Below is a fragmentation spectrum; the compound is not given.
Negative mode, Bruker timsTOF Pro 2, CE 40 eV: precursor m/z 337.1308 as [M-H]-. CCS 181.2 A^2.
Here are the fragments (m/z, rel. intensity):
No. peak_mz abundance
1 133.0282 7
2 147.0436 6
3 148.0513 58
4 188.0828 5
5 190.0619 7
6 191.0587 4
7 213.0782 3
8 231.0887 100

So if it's [M-H]-, the molecule itself is 337.1308 + 1.0073 = 338.1381 Da.
The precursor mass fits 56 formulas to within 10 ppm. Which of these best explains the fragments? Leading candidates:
C18H18N4O3 +0.6 ppm, 100%
C11H18N10OS -1.5 ppm, 100%
C15H19FN4O4 -2.8 ppm, 100%
C18H18N4O3 or C11H18N10OS? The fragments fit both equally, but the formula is C18H18N4O3 (+0.6 ppm, RDBE 12).
Can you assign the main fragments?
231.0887 C11H11N4O2-, loss of C7H6O
191.0587 C8H7N4O2-, loss of C10H10O
190.0619 C9H8N3O2-, loss of C9H9NO
148.0513 C7H6N3O-, loss of C11H11NO2
147.0436 C9H7O2-, loss of C9H10N4O
133.0282 C8H5O2-, loss of C10H12N4O
Bond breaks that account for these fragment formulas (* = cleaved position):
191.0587 *N(*)C(=O)c1cnc2c(cnn2C)c1O
148.0513 *c1cnc2c(cnn2C)c1O
The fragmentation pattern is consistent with CC1COc2ccccc2CN1C(=O)c1cnc2c(cnn2C)c1O, formula C18H18N4O3.
